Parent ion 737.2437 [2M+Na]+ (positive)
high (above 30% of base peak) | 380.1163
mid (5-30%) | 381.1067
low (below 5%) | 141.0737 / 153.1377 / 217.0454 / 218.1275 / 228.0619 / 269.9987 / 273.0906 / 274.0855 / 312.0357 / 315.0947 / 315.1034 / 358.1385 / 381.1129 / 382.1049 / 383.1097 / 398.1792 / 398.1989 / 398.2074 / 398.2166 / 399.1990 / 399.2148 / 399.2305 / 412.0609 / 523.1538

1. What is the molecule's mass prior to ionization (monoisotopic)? 357.1259
2. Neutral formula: C17H19N5O2S
3. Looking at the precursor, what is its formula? C34H38N10NaO4S2+
4. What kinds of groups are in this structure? amide; urea; thioether; benzene ring; imidazole
5. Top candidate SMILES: CSc1ncc(C(=O)N2CC(N3CCNC3=O)C2)n1-c1ccccc1
6. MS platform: Bruker timsTOF Pro 2
7. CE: 60 eV
8. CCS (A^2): 258.8
